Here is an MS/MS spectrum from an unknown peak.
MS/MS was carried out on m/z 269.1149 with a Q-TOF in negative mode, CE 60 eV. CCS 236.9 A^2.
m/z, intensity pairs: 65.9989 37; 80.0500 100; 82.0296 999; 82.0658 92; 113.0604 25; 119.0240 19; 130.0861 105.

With [M-H]- as the ion type, we get M = 269.1149 + 1.0073 = 270.1222.
Within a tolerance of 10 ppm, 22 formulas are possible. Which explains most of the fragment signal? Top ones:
C12H18N2O5 +2.2 ppm, 100%
C13H14N6O -2.7 ppm, 100%
C10H15FN6O2 -6.9 ppm, 100%
C11H19N4O2P -8.8 ppm, 100%
C12H19ClN4O -9.5 ppm, 100%
Coverage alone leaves C12H18N2O5 and C13H14N6O tied. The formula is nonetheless C12H18N2O5 (+2.2 ppm, RDBE 5).
Here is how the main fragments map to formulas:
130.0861 C6H12NO2-, loss of C6H5NO3
82.0658 C5H8N-, loss of C7H9NO5
82.0296 C4H4NO-, loss of C8H13NO4
80.0500 C5H6N-, loss of C7H11NO5
65.9989 C3NO-, loss of C9H17NO4
Portions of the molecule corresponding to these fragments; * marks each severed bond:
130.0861 *NC(CCCC)C(=O)O
82.0658 *NC(*)CCCC
82.0296 *c1noc(C)c1*
Final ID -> CCCCC(NC(=O)c1c(CO)noc1C)C(=O)O | C12H18N2O5
